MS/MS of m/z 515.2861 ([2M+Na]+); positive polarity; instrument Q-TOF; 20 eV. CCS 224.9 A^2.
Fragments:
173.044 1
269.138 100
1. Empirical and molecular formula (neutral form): C13H18N4O
2. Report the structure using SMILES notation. CCC1(c2noc(-c3cc(C)[nH]n3)n2)CCCC1
